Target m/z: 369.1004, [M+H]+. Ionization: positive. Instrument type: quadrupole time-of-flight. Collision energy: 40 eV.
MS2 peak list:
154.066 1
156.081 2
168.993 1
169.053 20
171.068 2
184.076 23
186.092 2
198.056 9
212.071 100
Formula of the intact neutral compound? C20H17ClN2O3
Any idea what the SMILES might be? COc1ccc(Cl)cc1NC(=O)c1ccc(OC)c(-c2ccccn2)c1
Compound: N-(5-chloro-2-methoxyphenyl)-4-methoxy-3-(pyridin-2-yl)benzamide
